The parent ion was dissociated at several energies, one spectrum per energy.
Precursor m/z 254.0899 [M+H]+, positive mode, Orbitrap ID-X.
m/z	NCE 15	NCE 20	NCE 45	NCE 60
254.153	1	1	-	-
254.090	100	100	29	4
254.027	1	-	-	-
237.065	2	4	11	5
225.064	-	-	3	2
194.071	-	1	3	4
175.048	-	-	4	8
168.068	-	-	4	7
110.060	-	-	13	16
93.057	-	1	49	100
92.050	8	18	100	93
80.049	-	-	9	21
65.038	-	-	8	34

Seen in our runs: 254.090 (C12H11F3N3+) tops the low-energy scan, 93.057 (C6H7N+) tops the high-energy scan.
{"formula": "C12H10F3N3", "smiles": "FC(F)(F)c1ccnc(NCc2cccnc2)c1"}
